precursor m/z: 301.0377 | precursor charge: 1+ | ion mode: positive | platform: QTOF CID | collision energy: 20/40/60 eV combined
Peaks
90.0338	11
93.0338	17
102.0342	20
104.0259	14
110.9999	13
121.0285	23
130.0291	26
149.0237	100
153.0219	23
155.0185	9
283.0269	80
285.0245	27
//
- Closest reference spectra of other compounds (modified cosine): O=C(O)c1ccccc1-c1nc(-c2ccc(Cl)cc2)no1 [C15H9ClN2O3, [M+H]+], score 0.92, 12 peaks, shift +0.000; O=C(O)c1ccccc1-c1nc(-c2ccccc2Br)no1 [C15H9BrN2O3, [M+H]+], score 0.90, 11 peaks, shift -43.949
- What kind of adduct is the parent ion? [M+H]+
- Neutral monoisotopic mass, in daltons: 300.0302
- So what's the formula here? C15H9ClN2O3
- Note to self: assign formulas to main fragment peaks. 283.0269 C15H8ClN2O2+, 153.0219 C7H6ClN2+, 130.0291 C8H4NO+, 121.0285 C7H5O2+, 110.9999 C6H4Cl+, 93.0338 C6H5O+
- SMILES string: c1(-c2ccccc2Cl)noc(-c2ccccc2C(=O)O)n1
- Substance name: 2-[3-(2-chlorophenyl)-1,2,4-oxadiazol-5-yl]benzoic acid
